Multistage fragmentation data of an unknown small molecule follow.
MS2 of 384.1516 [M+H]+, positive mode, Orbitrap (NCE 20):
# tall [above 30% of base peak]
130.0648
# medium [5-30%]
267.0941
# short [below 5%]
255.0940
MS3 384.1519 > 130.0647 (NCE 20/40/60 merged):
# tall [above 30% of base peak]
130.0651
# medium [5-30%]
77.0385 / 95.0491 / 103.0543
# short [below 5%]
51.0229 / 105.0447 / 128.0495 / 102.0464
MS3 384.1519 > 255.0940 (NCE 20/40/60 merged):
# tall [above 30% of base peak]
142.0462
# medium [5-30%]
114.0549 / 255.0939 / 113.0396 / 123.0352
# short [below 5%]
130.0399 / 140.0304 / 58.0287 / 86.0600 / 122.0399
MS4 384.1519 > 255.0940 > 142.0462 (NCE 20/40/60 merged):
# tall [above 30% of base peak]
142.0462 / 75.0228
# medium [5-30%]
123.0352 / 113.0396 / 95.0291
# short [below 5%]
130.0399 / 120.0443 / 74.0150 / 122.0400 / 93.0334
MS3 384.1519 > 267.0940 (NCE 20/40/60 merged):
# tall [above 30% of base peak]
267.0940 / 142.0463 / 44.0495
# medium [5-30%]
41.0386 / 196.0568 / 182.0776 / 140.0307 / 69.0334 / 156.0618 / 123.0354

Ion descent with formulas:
C21H20F2N3O2+ -(C12H12F2N2O2)-> C9H8N+
C21H20F2N3O2+ -(C9H7N)-> C12H13F2N2O2+ -(C5H7NO2)-> C7H6F2N+
C21H20F2N3O2+ -(C8H7N)-> C13H13F2N2O2+
1. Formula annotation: C21H19F2N3O2
2. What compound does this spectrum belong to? 1-(2,6-difluorophenyl)-N-[(1H-indol-2-yl)methyl]-N-methyl-5-oxopyrrolidine-3-carboxamide
3. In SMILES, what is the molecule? CN(Cc1cc2ccccc2[nH]1)C(=O)C1CC(=O)N(c2c(F)cccc2F)C1
